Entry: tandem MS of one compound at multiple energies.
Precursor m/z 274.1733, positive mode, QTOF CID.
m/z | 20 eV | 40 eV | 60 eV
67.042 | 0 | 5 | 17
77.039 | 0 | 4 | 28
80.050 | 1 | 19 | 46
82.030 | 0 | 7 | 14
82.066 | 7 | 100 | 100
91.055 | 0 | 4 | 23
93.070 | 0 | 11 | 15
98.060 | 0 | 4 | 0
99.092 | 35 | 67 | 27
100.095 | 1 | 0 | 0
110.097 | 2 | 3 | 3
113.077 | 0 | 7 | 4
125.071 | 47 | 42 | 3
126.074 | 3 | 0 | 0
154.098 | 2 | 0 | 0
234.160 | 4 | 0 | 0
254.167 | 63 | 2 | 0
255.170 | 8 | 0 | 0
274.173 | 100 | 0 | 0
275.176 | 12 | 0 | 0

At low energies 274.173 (C13H22F2N3O+) dominates the spectrum; 82.066 (C5H8N+) does so at high energies.
PRECURSOR_TYPE: [M+H]+
Main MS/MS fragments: 254.167 C13H21FN3O+; 125.071 C6H9N2O+; 99.092 C5H11N2+; 93.070 C7H9+; 82.066 C5H8N+; 82.030 C4H4NO+; 67.042 C4H5N+
Candidate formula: C13H21F2N3O
Structural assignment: O=C(NCCC1CCCC1(F)F)N1CC2CC1CN2
